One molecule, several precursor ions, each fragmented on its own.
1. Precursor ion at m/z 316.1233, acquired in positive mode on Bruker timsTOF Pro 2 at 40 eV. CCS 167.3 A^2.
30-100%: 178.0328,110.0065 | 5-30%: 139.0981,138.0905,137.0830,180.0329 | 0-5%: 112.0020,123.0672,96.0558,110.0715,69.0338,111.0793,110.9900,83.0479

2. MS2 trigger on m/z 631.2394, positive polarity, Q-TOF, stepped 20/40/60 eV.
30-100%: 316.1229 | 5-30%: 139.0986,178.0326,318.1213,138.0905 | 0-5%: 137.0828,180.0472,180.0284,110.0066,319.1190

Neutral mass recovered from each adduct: 315.1160 from 316.1233 as [M+H]+, 315.1161 from 631.2394 as [2M+H]+.
Determine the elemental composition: C15H17N5OS
Identify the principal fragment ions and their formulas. from the [M+H]+ precursor, 178.0328 C9H8NOS+; 139.0981 C6H11N4+; 137.0830 C6H9N4+; 123.0672 C5H7N4+
Any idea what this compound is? 5-methyl-4-({3-methyl-5H,6H,7H,8H-[1,2,4]triazolo[4,3-a]pyrazin-7-yl}methyl)-2-(thiophen-3-yl)-1,3-oxazole
Molecular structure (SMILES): Cc1oc(-c2ccsc2)nc1CN1CCn2c(C)nnc2C1
